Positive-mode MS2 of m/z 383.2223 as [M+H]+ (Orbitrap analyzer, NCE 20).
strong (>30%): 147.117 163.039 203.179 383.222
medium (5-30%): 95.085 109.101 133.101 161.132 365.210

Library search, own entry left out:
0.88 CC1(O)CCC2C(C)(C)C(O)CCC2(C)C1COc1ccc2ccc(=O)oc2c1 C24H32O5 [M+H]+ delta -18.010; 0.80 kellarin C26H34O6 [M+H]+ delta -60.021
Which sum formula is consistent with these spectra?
C24H30O4
Annotated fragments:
365.210 C24H29O3+; 203.179 C15H23+; 163.039 C9H7O3+; 161.132 C12H17+; 147.117 C11H15+; 133.101 C10H13+; 109.101 C8H13+; 95.085 C7H11+
What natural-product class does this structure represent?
Shikimates and Phenylpropanoids / Coumarins
What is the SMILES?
C=C1CCC2C(C)(C)C(O)CCC2(C)C1COc1ccc2ccc(=O)oc2c1
What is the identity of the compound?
Gummosin
Natural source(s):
Ferula assa-foetida, Ferula kokanica, Ferula sinaica, Ferula persica, among others
